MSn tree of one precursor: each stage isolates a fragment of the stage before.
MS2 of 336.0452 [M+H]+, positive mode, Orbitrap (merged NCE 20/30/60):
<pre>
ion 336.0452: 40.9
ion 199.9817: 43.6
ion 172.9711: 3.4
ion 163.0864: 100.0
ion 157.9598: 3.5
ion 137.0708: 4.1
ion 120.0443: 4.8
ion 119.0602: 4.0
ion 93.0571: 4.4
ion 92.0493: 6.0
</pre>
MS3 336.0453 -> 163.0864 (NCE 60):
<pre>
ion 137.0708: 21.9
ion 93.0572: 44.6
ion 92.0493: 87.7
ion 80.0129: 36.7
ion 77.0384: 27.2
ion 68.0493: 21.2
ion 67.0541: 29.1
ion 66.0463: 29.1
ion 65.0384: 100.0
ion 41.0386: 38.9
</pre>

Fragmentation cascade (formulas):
C13H15BrN5O+ -(C4H4BrN3)-> C9H11N2O+
1. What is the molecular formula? C13H14BrN5O
2. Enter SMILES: O=c1cc(C2CC2)ncn1CCNc1ncc(Br)cn1
